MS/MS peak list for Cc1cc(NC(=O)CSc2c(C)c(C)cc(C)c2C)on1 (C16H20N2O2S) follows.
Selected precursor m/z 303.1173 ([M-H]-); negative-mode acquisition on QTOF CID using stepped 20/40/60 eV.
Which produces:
m/z (Th) & norm. int. (%) \\
97.0413 & 14 \\
114.0028 & 3 \\
165.0746 & 100 \\
205.0690 & 6 \\
222.0948 & 2 \\
303.1181 & 67 \\
